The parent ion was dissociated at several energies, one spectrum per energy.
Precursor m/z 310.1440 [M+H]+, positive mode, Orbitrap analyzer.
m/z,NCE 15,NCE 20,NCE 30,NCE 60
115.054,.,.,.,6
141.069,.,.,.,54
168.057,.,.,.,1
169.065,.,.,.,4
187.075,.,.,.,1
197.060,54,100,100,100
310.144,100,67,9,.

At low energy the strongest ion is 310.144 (C19H20NO3+), but at high energy 197.060 (C13H9O2+) outgrows it.
Fragments	197.060 C13H9O2+; 141.069 C11H9+
Formula	C19H19NO3
Smiles	O=C(c1ccc(Oc2ccccc2)cc1)N1C2CCC1COC2
